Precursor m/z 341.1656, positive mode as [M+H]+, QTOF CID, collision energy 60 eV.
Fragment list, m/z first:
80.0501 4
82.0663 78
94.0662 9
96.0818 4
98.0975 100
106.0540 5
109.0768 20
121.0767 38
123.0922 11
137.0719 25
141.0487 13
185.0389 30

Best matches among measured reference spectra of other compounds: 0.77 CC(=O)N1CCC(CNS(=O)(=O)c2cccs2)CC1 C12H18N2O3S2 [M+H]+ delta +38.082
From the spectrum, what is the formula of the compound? C15H24N4O3S
What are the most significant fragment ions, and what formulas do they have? 141.0487 C6H9N2S+; 137.0719 C7H9N2O+; 123.0922 C7H11N2+; 121.0767 C7H9N2+; 109.0768 C6H9N2+; 98.0975 C6H12N+; 94.0662 C6H8N+; 82.0663 C5H8N+
Report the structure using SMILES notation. CC(=O)N1CCC(CNS(=O)(=O)c2cn3c(n2)CCCC3)CC1
Proper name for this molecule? N-[(1-acetylpiperidin-4-yl)methyl]-5H,6H,7H,8H-imidazo[1,2-a]pyridine-2-sulfonamide
